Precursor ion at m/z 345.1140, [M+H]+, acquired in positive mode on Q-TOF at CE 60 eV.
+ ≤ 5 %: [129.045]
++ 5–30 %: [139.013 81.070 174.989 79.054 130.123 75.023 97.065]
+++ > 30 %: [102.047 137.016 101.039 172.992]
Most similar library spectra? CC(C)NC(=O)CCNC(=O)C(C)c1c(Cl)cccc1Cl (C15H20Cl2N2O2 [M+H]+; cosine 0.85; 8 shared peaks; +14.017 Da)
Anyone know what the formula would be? C16H22Cl2N2O2
SMILES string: CC(NC(=O)N(C)CC1CCCOC1)c1ccc(Cl)cc1Cl
